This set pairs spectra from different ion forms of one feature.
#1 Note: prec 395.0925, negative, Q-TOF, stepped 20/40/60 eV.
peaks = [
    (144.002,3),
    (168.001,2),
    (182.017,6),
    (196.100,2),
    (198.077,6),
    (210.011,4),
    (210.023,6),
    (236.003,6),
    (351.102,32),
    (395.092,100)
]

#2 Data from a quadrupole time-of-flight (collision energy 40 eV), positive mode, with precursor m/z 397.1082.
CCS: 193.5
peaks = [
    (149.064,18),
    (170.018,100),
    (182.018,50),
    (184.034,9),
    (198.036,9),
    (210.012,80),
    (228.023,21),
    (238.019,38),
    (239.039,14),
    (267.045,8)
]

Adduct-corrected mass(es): 396.0998 from 395.0925 as [M-H]-; 396.1009 from 397.1082 as [M+H]+.
Anyone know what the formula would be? C17H18ClFN4O4
Can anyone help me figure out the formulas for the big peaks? from the [M-H]- precursor, 351.102 C16H17ClFN4O2-; 236.003 C10H4ClFN3O-; 210.023 C9H6ClFN3-
Any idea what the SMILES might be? Cc1c(C(=O)N(CC(=O)O)C2CCOCC2)nnn1-c1ccc(F)c(Cl)c1
Any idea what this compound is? 2-{1-[1-(3-chloro-4-fluorophenyl)-5-methyl-1H-1,2,3-triazol-4-yl]-N-(oxan-4-yl)formamido}acetic acid
